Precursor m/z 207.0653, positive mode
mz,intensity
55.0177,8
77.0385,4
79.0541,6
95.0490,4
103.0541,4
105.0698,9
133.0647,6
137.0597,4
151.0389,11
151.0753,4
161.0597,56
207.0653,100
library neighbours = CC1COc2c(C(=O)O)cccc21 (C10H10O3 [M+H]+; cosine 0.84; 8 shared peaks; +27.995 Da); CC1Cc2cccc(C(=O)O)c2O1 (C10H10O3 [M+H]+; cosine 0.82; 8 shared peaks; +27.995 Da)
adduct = [M+H]+
formula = C11H10O4
precursor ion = C11H11O4+
smiles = Cc1cc(O)cc2c(=O)oc(CO)cc12
name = 7-Hydroxy-3-(hydroxymethyl)-5-methylisochromen-1-one
instrument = Orbitrap ID-X, MSn scans merged into one pseudo-MS2
collision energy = stepped or merged NCE 20/40/45/60
